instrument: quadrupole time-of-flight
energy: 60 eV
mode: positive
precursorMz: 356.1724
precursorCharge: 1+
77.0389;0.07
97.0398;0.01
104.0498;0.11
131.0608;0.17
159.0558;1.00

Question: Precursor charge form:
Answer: [M+H]+
Question: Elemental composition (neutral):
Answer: C18H21N5O3
Question: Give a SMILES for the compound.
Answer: CCn1cc(OC2CN(C(=O)c3cnn4ccc(C)cc34)CC2O)cn1
